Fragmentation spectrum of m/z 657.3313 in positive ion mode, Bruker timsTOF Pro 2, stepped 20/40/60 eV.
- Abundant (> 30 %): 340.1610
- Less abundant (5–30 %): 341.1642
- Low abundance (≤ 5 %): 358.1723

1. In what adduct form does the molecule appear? [2M+Na]+
2. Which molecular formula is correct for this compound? C15H22F3N3O
3. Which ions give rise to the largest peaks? 340.1610 C15H22F3N3NaO+
